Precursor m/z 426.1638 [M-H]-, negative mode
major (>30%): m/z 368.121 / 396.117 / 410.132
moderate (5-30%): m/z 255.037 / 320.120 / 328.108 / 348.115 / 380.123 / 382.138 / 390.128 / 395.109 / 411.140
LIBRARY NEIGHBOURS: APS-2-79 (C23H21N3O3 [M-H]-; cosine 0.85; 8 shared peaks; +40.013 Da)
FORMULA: C23H23F2N3O3
FRAGMENTS: 410.132 C22H18F2N3O3-, 396.117 C21H16F2N3O3-, 395.109 C21H15F2N3O3-, 382.138 C21H18F2N3O2-, 368.121 C20H16F2N3O2-
RDBE: 13
GROUPS: amide, methoxy, aniline nitrogen, benzene ring, pyridine, piperidine, aryl fluoride
SMILES: COc1cc2nc(C(=O)N3CCCCC3)cc(Nc3ccc(F)c(F)c3)c2cc1OC
NAME: N-(3,4-DIFLUOROPHENYL)-6,7-DIMETHOXY-2-(PIPERIDINE-1-CARBONYL)QUINOLIN-4-AMINE
INSTRUMENT: Orbitrap ID-X
COLLISION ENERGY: NCE 60%
